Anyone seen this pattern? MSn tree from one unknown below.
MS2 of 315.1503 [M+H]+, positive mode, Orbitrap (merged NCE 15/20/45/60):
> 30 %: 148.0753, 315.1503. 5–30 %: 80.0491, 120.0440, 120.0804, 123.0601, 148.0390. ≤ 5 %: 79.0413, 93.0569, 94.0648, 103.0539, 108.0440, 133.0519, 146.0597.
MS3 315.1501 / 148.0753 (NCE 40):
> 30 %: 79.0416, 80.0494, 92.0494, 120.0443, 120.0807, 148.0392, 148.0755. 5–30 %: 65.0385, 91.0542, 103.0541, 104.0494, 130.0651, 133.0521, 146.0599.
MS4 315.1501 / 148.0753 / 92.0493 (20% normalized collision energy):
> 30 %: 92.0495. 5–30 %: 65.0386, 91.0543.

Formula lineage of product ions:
C18H20FN2O2+, minus C9H10FNO gives C9H10NO+, minus C3H4O gives C6H6N+
formula	C18H19FN2O2
smiles	Cc1ccc(CNC(=O)C2CCOC2c2ccncc2)cc1F
